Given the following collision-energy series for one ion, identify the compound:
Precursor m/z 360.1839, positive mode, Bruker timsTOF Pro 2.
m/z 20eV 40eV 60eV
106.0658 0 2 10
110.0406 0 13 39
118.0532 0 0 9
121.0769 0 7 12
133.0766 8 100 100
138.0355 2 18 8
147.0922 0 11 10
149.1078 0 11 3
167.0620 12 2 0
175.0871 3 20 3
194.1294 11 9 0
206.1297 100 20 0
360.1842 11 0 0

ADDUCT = [M+H]+
FORMULA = C18H22FN5O2
SMILES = CN1C(=O)CCC(CNC(=O)Cc2ncccc2F)C1c1cnn(C)c1
